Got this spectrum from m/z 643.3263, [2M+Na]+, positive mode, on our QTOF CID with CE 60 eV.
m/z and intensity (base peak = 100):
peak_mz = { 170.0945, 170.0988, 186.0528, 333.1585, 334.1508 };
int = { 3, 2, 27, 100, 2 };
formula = C19H22N2O2
rdbe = 10
smiles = CC1Cc2ccccc2CN1C(=O)NCc1cccc(CO)c1
